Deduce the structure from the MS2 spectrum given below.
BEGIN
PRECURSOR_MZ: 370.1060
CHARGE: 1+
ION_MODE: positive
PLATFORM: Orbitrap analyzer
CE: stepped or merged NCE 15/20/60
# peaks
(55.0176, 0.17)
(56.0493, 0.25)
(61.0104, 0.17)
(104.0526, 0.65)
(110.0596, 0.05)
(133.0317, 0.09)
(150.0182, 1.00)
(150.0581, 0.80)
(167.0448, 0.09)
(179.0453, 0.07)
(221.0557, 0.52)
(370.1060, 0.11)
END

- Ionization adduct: [M+H]+
- What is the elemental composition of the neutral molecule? C15H19N3O6S
- Which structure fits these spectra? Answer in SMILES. N(CCC(=O)NC(CCSC)C(=O)O)C(=O)c1ccc([N+](=O)[O-])cc1
